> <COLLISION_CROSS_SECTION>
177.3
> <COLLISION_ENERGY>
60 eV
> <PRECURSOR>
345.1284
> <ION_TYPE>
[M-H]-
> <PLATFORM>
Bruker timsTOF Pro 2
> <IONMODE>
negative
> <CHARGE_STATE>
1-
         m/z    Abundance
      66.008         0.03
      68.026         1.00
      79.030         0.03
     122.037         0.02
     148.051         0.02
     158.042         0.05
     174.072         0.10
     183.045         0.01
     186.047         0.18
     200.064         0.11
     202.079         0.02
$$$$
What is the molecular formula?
C16H16F2N6O
Annotate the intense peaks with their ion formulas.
186.047 C10H5FN3-, 174.072 C11H9FN-, 68.026 C2H2N3-
Inferred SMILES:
Cc1cnn(Cc2cc(F)ccc2F)c1NC(=O)CCn1cncn1
